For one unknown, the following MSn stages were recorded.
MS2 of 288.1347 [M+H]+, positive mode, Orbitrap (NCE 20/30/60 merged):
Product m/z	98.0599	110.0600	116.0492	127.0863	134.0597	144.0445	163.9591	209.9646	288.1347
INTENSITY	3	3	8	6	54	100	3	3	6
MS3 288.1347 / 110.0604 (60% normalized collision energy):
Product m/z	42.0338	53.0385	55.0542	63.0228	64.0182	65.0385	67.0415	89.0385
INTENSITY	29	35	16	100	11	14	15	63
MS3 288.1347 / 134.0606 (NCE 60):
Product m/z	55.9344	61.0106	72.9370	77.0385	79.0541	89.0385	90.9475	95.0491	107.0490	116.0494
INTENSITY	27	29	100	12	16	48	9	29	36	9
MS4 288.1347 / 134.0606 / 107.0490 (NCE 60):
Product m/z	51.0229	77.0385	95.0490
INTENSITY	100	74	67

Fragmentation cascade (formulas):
C15H18N3O3+, minus C9H10N2O2 gives C6H8NO+
formula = C15H17N3O3
smiles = C1CN(C(=O)c2cccc3cc[nH]c23)CCC1(O)C(N)=O
